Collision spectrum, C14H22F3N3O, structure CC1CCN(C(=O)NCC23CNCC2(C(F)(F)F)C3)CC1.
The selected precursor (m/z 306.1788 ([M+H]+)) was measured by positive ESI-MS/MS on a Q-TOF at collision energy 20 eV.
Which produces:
| Ion m/z | rel. int. | Annotation |
| --- | --- | --- |
| 100.1126 | 330 | C6H14N+ |
| 126.0919 | 424 | C7H12NO+ |
| 143.1186 | 55 | C7H15N2O+ |
| 164.0689 | 44 | C7H9F3N+ |
| 207.0747 | 468 | C8H10F3N2O+ |
| 306.1795 | 1000 | C14H23F3N3O+ |
Collision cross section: 166.1
